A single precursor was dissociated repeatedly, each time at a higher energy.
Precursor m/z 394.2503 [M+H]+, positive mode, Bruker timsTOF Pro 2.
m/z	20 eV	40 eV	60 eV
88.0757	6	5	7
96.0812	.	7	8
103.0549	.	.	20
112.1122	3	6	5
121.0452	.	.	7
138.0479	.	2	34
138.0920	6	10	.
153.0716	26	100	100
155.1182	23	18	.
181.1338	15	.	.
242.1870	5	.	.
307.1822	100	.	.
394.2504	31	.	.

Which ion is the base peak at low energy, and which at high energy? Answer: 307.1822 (C17H24FN2O2+) and 153.0716 (C9H10FO+), respectively.
Q: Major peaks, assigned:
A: 307.1822 C17H24FN2O2+, 181.1338 C10H17N2O+, 155.1182 C8H15N2O+, 153.0716 C9H10FO+
Q: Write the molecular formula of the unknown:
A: C21H32FN3O3
Q: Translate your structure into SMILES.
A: CCC1(N2CCOCC2)CCN(C(=O)NC(C)c2ccc(OC)c(F)c2)CC1
